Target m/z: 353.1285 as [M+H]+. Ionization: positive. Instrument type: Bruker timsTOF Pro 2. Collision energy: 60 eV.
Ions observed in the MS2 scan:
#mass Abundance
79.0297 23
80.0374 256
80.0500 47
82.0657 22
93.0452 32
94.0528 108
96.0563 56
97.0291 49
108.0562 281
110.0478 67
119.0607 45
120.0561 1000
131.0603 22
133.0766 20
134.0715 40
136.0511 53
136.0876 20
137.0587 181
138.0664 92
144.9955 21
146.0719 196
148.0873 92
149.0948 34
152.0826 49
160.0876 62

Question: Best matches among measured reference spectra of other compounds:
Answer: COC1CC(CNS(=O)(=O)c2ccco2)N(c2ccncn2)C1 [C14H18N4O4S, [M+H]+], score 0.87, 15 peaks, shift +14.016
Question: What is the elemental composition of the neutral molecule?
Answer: C15H20N4O4S
Question: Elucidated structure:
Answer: COC1CC(CNS(=O)(=O)c2ccc(C)o2)N(c2ccncn2)C1
